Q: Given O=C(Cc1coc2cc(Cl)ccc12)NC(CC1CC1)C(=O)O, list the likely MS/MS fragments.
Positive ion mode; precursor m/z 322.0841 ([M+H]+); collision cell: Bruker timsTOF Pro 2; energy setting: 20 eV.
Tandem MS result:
{84.081, 849} = C5H10N+
{130.087, 956} = C6H12NO2+
{165.011, 528} = C9H6ClO+
{220.016, 175} = C11H7ClNO2+
{276.079, 877} = C15H15ClNO2+
{322.084, 1000} = C16H17ClNO4+
